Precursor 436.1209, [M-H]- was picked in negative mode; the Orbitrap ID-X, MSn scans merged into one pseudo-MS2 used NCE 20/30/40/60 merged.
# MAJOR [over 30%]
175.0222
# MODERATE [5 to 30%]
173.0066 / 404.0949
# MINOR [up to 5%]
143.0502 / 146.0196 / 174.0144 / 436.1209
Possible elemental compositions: C28H15N5O (+1.2 ppm), C21H25Cl2N3O3 (+2.0 ppm), C22H25F2NO2S2 (-3.0 ppm), C24H23NO5S (-3.5 ppm); 111 CHNOPSFCl formulas within 5 ppm. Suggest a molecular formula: C24H23NO5S. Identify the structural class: Oxazoles. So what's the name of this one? Aleglitazar. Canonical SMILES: COC(Cc1ccc(OCCc2nc(-c3ccccc3)oc2C)c2ccsc12)C(=O)O.
